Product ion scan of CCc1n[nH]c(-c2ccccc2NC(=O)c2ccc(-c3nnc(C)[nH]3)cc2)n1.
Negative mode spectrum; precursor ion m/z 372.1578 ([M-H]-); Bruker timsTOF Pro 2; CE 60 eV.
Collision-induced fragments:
productMz <- c(115.0295, 117.0447, 157.0379, 157.0655, 172.0754, 187.0978, 213.0784, 242.0710)
intensity <- c(640, 323, 473, 527, 844, 1000, 625, 328)
assignment <- c(NA, NA, NA, NA, NA, "C10H11N4-", "C11H9N4O-", NA)
CCS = 201.7
